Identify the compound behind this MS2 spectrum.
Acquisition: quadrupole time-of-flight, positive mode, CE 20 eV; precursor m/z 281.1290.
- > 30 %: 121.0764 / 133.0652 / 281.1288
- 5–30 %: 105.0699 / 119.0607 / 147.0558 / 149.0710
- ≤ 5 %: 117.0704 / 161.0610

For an [M+H]+ ion, the uncharged species has mass 281.1290 - 1.0073 = 280.1217 Da.
Entry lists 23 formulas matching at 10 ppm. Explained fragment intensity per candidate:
C17H16N2O2 +1.9 ppm, 100%
C14H17FN2O3 -2.1 ppm, 100%
C12H17ClN6 +5.0 ppm, 98%
C10H13FN8O +7.5 ppm, 98%
Result: C17H16N2O2 (+1.9 ppm, RDBE 11). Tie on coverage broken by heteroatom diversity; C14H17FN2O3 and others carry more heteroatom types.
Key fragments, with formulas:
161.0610 C10H9O2+, loss of C7H8N2
149.0710 C8H9N2O+, loss of C9H8O
147.0558 C8H7N2O+, loss of C9H10O
133.0652 C9H9O+, loss of C8H8N2O
121.0764 C7H9N2+, loss of C10H8O2
119.0607 C7H7N2+, loss of C10H10O2
105.0699 C8H9+, loss of C9H8N2O2
Fragment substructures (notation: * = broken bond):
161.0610 *C(=O)C1Cc2c(C)cccc2O1
149.0710 *C(=O)N1Cc2cccnc2C1
147.0558 *C(=O)N1Cc2cccnc2C1
133.0652 *C1Cc2c(C)cccc2O1
This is 6-(4-methyl-2,3-dihydro-1-benzofuran-2-carbonyl)-5H,6H,7H-pyrrolo[3,4-b]pyridine (C17H16N2O2): Cc1cccc2c1CC(C(=O)N1Cc3cccnc3C1)O2
